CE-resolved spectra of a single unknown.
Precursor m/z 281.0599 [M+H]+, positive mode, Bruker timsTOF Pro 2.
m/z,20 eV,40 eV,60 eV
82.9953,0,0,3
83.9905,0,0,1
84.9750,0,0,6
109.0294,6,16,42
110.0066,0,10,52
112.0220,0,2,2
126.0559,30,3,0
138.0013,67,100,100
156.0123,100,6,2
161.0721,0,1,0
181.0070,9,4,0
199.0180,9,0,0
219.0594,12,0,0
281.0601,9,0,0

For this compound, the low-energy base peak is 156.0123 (C6H6NO2S+) and the high-energy base peak is 138.0013 (C6H4NOS+).
Which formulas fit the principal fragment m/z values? 219.0594 C11H11N2OS+, 156.0123 C6H6NO2S+, 138.0013 C6H4NOS+, 126.0559 C6H8NO2+, 110.0066 C5H4NS+, 109.0294 C6H5O2+. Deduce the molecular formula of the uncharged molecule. C12H12N2O4S. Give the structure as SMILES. N(CCc1nc(C(=O)O)cs1)C(=O)c1ccc(C)o1.
